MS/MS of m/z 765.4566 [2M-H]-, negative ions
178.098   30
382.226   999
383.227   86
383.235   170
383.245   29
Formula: C21H29N5O2
Fragments: 382.226 C21H28N5O2-, 178.098 C9H12N3O-
Smiles: CCc1cc(C(=O)NC2CCN(C(=O)c3ccc(CCN(C)C)cc3)C2)[nH]n1
Name: N-(1-{4-[2-(dimethylamino)ethyl]benzoyl}pyrrolidin-3-yl)-3-ethyl-1H-pyrazole-5-carboxamide
Instrument: Bruker timsTOF Pro 2
Collision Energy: 40 eV
Ccs: 276.8
